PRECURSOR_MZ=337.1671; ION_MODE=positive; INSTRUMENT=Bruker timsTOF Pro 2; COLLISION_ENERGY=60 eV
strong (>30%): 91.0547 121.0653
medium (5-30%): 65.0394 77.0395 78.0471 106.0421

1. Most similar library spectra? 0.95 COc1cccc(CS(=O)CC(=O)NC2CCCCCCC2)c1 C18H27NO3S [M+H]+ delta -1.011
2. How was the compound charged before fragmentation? [M+H]+
3. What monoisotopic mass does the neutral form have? 336.1586
4. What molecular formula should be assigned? C19H20N4O2
5. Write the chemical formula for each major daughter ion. 121.0653 C8H9O+, 91.0547 C7H7+, 78.0471 C6H6+
6. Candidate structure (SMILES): COc1cccc(CNc2ccc(-c3nc(C)c(C)c(=O)[nH]3)cn2)c1
